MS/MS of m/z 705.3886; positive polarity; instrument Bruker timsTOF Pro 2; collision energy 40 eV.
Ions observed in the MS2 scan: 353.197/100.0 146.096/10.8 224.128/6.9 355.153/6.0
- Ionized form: [2M+H]+
- Mass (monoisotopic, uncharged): 352.1899
- Which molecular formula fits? C20H24N4O2
- Can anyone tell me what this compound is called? 3-{3-ethyl-4-oxo-3H,4H,5H,6H,7H,8H-pyrido[3,4-d]pyrimidin-7-yl}-1-phenylpiperidin-2-one
- What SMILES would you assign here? c1ccccc1N1CCCC(N2CCc3c(ncn(CC)c3=O)C2)C1=O
